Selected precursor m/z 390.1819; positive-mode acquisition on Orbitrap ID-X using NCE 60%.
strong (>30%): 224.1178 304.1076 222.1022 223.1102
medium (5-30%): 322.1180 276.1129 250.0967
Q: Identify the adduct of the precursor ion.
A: [M+H]+
Q: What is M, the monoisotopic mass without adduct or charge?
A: 389.1739
Q: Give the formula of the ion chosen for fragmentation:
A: C23H24N3O3+
Q: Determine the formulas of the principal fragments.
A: 304.1076 C18H14N3O2+, 224.1178 C14H14N3+, 222.1022 C14H12N3+
Q: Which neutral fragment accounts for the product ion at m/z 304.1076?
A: C5H10O
Q: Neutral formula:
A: C23H23N3O3
Q: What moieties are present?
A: carboxylic acid, amide, benzene ring, pyridine, imidazole
Q: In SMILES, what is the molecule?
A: CC1=CCC(C(=O)O)C(C(=O)Nc2ccc(-c3cn4cccc(C)c4n3)cc2)C1
